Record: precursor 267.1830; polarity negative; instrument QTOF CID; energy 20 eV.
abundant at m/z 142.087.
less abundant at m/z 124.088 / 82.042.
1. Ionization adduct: [M-H]-
2. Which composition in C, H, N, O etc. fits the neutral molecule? C13H24N4O2
3. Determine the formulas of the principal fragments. 142.087 C7H12NO2-, 124.088 C6H10N3-, 82.042 C3H4N3-
4. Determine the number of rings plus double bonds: 4
5. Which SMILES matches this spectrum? CCCn1nccc1NC(=O)NC(CO)C(C)(C)C
6. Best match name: 3-[(2S)-1-hydroxy-3,3-dimethylbutan-2-yl]-1-(1-propyl-1H-pyrazol-5-yl)urea
